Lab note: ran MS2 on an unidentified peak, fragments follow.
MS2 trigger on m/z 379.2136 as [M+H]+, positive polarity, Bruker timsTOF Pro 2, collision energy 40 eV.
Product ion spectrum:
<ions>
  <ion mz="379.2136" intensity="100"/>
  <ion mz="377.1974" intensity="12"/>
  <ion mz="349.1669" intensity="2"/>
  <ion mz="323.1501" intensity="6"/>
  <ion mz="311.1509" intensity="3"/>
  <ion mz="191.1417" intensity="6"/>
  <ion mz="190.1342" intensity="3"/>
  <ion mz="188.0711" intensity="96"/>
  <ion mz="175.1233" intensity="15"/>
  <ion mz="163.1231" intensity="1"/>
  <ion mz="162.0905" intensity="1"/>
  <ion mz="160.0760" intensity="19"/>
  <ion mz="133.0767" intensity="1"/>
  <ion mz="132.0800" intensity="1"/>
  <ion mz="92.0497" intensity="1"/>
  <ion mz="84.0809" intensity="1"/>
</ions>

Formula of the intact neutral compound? C22H26N4O2. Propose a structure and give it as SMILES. O=C(NCc1ccnc(N2CCCCC2)c1)c1cccc(N2CCCC2=O)c1. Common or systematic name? 3-(2-oxopyrrolidin-1-yl)-N-{[2-(piperidin-1-yl)pyridin-4-yl]methyl}benzamide.
